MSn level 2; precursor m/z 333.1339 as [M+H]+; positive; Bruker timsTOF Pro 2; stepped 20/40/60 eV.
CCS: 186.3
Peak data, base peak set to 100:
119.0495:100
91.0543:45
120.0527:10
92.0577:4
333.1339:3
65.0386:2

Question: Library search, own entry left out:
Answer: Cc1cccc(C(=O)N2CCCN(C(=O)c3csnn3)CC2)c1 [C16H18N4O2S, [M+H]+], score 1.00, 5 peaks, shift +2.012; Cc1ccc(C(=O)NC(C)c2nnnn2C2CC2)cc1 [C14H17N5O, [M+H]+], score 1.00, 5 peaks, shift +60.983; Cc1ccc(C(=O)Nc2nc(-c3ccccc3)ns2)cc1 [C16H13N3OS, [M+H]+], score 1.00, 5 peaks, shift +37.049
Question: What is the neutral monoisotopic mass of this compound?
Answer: 332.1273
Question: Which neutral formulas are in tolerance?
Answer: C9H22F2N6OS2 (+0.5 ppm), C19H16N4O2 (-2.1 ppm), C8H22Cl2N8O2 (+7.1 ppm), C13H24Cl2F2N2O (+9.8 ppm); 68 CHNOPSFCl formulas within 10 ppm
Question: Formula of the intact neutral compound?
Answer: C19H16N4O2
Question: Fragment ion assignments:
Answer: 119.0495 C8H7O+; 91.0543 C7H7+
Question: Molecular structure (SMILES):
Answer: Cc1ccc(C(=O)Nc2ccccc2NC(=O)c2ccnnc2)cc1
Question: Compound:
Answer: N-[2-(4-methylbenzamido)phenyl]pyridazine-4-carboxamide
